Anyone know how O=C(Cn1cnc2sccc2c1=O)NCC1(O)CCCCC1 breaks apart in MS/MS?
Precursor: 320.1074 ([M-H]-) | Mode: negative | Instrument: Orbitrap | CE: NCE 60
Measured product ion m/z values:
  150.997	100
  41.998	79
  165.012	44
  82.996	11
  56.980	4
  107.991	4
  138.001	4
  164.004	3
  122.007	2
  110.007	2
  74.003	2
